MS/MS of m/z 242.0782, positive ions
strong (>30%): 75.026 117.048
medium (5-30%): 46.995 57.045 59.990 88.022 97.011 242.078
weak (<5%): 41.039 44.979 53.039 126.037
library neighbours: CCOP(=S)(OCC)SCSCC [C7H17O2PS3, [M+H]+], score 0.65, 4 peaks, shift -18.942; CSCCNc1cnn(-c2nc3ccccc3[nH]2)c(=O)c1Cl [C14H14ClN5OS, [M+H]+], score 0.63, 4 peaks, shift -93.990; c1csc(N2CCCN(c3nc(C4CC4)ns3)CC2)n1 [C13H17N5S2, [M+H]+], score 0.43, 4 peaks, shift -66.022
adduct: [M+H]+
formula: C10H15N3S2
fragments: 117.048 C4H9N2S+, 97.011 C5H5S+, 59.990 CH2NS+, 57.045 C2H5N2+, 46.995 CH3S+
smiles: CCSC1=NCN(Cc2cccs2)CN1
instrument: Orbitrap ID-X, MSn scans merged into one pseudo-MS2
collision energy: merged NCE 15/20/40/60
